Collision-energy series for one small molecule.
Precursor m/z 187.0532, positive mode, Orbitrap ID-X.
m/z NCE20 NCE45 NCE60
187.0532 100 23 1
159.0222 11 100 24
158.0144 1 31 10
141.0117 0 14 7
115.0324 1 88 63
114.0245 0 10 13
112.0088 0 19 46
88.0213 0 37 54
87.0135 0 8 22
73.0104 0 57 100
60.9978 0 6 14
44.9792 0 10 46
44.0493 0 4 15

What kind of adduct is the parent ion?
[M+H]+
Which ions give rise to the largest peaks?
159.0222 C5H7N2O2S+, 158.0144 C5H6N2O2S+, 141.0117 C5H5N2OS+, 115.0324 C4H7N2S+, 114.0245 C4H6N2S+, 112.0088 C4H4N2S+, 44.0493 C2H6N+
Candidate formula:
C7H10N2O2S
Candidate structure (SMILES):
CCNc1nc(C)c(C(=O)O)s1
